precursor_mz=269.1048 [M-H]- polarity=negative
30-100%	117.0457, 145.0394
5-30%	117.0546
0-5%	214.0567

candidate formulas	C14H14N4O2 (+1.5 ppm), C10H19FO7 (+2.2 ppm), C9H20FN2O4P (-8.9 ppm), C10H20ClFN2O3 (-9.5 ppm); 22 CHNOPSFCl formulas within 10 ppm
formula	C14H14N4O2
fragments	145.0394 C8H5N2O-; 117.0457 C7H5N2-
smiles	c1cc2[nH]c(=O)[nH]c2cc1CNC(=O)c1ccn(C)c1
name	1-methyl-N-[(2-oxo-2,3-dihydro-1H-1,3-benzodiazol-5-yl)methyl]-1H-pyrrole-3-carboxamide
instrument	Bruker timsTOF Pro 2
collision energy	60 eV
ccs	175.8
